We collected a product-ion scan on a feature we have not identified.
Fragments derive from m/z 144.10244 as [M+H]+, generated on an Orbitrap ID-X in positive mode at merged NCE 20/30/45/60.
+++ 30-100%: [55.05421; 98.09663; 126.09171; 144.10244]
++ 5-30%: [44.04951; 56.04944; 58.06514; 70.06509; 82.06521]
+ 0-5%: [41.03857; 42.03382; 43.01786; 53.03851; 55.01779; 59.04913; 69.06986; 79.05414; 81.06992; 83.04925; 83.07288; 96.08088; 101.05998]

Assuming [M+H]+, subtracting the adduct gives 144.10244 - 1.0073 = 143.0952 Da for the neutral.
Of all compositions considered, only C7H13NO2 agrees within 5 ppm (error +3.7 ppm, RDBE 2).
My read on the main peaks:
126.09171 C7H12NO+, loss of water (H2O)
98.09663 C6H12N+, loss of formic acid (or H2O + CO) (CH2O2)
70.06509 C4H8N+, loss of C3H6O2
58.06514 C3H8N+, loss of C4H6O2
56.04944 C3H6N+, loss of C4H8O2
55.05421 C4H7+, loss of C3H7NO2
44.04951 C2H6N+, loss of C5H8O2
Fragment-to-structure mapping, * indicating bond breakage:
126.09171 *C(=O)C1CCCNC1C
98.09663 *C1CCCNC1C
70.06509 *CCNC(*)C
Confirmed: N1CCCC(C(=O)O)C1C (C7H13NO2).
